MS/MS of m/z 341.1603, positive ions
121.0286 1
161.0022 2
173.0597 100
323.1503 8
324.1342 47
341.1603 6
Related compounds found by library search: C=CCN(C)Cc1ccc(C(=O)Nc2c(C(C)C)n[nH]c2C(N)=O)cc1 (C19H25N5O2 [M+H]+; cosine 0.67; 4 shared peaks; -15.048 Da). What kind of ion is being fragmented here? [M+H]+. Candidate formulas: C18H20N4O3 (-1.5 ppm), C15H29FO3S2 (-3.5 ppm), C18H23ClF2N2 (+3.6 ppm); 28 CHNOPSFCl formulas within 5 ppm. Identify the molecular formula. C18H20N4O3. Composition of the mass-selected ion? C18H21N4O3+. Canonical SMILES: NC(=O)c1n[nH]c(C(C)C)c1NC(=O)c1ccc(OCCC#C)cc1. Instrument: Orbitrap ID-X. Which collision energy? NCE 15.
